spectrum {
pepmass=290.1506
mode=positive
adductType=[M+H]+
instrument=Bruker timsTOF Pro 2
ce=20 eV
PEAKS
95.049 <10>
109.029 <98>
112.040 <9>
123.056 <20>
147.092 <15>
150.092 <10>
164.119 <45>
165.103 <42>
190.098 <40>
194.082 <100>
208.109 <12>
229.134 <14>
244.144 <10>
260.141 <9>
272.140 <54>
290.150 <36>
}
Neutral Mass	289.1426
Fragments	272.140 C15H18N3O2+, 194.082 C10H12NO3+, 109.029 C6H5O2+
Formula	C15H19N3O3
Groups	amide; furan; pyrazole
Smiles	c1nn(CC)cc1C1OCCC1NC(=O)c1occc1C
